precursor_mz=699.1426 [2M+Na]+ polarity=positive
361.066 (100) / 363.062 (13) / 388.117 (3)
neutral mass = 338.0759
formula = C15H18N2O3S2
instrument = Bruker timsTOF Pro 2
collision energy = 60 eV
ccs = 258.5
